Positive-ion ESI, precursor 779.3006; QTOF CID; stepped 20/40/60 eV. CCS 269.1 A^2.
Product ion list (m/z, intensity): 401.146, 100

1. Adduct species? [2M+Na]+
2. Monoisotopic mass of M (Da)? 378.1555
3. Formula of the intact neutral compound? C20H21F3N2O2
4. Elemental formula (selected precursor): C40H42F6N4NaO4+
